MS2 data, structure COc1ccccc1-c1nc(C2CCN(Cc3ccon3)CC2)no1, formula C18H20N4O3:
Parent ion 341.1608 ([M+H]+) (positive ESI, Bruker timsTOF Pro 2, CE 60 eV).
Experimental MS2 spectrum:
135.0444 100
77.0389 46
92.0260 17
96.0816 7
229.0982 7
213.0668 5
120.0212 5
79.0540 5
186.0796 5
105.0339 4
94.0658 4
214.0732 4
80.0496 3
82.0289 2
121.0294 2
Collision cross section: 176.8
